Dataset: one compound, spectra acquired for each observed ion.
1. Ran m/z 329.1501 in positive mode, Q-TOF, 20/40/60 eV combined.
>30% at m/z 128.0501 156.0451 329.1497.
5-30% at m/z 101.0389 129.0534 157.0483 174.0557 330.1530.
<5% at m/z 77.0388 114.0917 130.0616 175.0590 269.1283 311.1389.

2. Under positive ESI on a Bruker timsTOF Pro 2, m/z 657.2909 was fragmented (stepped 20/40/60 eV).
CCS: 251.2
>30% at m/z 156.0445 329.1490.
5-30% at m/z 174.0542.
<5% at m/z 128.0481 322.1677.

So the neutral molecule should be 328.1428 from 329.1501 as [M+H]+, 328.1418 from 657.2909 as [2M+H]+.
Q: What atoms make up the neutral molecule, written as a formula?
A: C18H20N2O4
Q: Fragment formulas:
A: from the [2M+H]+ precursor, 329.1490 C18H21N2O4+; 156.0445 C10H6NO+; 128.0481 C9H6N+
Q: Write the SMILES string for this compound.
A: O=C(O)CCN(CC1CCCO1)C(=O)c1cncc2ccccc12
